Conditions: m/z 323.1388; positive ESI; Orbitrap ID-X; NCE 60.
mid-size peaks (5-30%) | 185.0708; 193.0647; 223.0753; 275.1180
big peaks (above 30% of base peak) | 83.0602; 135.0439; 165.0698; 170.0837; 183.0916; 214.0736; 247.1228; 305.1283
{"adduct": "[M+H]+", "neutral_mass": "322.1317", "precursor_ion": "C19H19N2O3+", "fragments": "305.1283 C19H17N2O2+; 247.1228 C17H15N2+; 214.0736 C12H10N2O2+; 183.0916 C12H11N2+; 170.0837 C11H10N2+; 165.0698 C13H9+; 135.0439 C8H7O2+; 83.0602 C4H7N2+", "neutral_losses": "H2O (water) to 305.1283", "formula": "C19H18N2O3", "rdbe": "12", "groups": "alcohol; benzene ring; imidazole", "smiles": "Cn1ccnc1CC(O)(c1ccccc1)c1ccc2c(c1)OCO2"}
